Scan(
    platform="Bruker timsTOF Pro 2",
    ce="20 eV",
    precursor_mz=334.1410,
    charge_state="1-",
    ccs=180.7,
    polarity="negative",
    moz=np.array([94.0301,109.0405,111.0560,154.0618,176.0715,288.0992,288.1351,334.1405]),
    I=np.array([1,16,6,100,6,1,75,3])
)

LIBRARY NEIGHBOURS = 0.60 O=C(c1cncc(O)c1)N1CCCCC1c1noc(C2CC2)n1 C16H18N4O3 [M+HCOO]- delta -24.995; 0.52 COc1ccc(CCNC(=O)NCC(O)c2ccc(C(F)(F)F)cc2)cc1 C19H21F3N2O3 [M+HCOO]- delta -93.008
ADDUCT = [M+HCOO]-
NEUTRAL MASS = 289.1426
FORMULA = C15H19N3O3
PRECURSOR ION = C16H20N3O5-
FRAGMENTS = 288.1351 C15H18N3O3-, 176.0715 C10H10NO2-, 154.0618 C6H8N3O2-, 111.0560 C5H7N2O-, 109.0405 C5H5N2O-
SMILES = Cc1ocnc1CNC(=O)NC(CO)Cc1ccccc1
NAME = 1-[(2S)-1-hydroxy-3-phenylpropan-2-yl]-3-[(5-methyl-1,3-oxazol-4-yl)methyl]urea
